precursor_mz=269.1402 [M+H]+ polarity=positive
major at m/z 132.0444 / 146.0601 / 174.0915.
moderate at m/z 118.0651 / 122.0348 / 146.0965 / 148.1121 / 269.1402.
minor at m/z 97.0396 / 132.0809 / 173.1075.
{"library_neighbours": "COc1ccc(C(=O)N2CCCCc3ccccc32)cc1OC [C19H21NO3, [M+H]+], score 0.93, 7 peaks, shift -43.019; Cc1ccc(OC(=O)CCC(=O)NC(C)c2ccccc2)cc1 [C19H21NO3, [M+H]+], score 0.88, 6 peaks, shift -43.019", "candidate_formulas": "C15H16N4O (+1.9 ppm), C12H17FN4O2 (-2.4 ppm), C14H21ClN2O (-4.9 ppm); 9 CHNOPSFCl formulas within 5 ppm", "formula": "C15H16N4O", "smiles": "O=C(Nc1cccnn1)N1CCCCc2ccccc21", "instrument": "Orbitrap ID-X", "collision_energy": "NCE 30%"}
